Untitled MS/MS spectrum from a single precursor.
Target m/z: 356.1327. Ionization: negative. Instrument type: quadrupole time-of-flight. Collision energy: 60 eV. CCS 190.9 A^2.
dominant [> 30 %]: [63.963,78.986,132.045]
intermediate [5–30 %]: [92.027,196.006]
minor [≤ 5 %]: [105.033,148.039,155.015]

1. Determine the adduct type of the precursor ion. [M-H]-
2. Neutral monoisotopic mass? 357.1399
3. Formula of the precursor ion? C20H22NO3S-
4. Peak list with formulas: 132.045 C8H6NO-, 78.986 CH3O2S-, 63.963 O2S-
5. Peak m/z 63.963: O2S-
6. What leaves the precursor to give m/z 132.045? C12H16O2S
7. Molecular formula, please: C20H23NO3S
8. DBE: 10
9. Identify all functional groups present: amide; sulfone; benzene ring
10. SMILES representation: CS(=O)(=O)c1cccc(C(=O)NCC2(c3ccccc3)CCCC2)c1
